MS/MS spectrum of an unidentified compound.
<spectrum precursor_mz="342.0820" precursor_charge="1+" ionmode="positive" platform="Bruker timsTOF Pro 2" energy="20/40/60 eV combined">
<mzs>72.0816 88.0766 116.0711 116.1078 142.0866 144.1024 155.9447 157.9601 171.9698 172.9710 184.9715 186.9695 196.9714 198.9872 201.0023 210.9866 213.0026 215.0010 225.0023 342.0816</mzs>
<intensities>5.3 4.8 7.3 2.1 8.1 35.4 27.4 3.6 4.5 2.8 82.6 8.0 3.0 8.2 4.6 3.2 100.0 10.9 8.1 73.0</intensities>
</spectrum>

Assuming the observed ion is [M+H]+, M is 342.0820 - 1.0073 = 341.0747 Da.
Elemental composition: C14H20BrN3O2, +2.4 ppm, RDBE 6.
Diagnostic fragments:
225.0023 C9H10BrN2+, loss of C5H11NO2
213.0026 C8H10BrN2+, loss of C6H11NO2
198.9872 C7H8BrN2+, loss of C7H13NO2
184.9715 C6H6BrN2+, loss of C8H15NO2
155.9447 C5H3BrN+, loss of C9H18N2O2
144.1024 C7H14NO2+, loss of C7H7BrN2
142.0866 C7H12NO2+, loss of C7H9BrN2
116.0711 C5H10NO2+, loss of C9H11BrN2
72.0816 C4H10N+, loss of C10H11BrN2O2
Annotated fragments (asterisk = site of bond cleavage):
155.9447 *c1ccc(Br)cn1
The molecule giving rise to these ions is CCOC(=O)CN1CCCN(c2ccc(Br)cn2)CC1 (C14H20BrN3O2).
